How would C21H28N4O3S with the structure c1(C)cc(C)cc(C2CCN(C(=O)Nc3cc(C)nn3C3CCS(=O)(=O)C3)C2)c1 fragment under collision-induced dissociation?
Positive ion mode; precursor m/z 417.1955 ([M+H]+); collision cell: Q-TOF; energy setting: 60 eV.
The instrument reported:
  105.0707|22
  119.0169|71
  119.0865|16
  124.0514|100
  129.0707|20
  133.0659|27
  144.0943|36
  159.1176|33
Ion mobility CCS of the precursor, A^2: 205.3
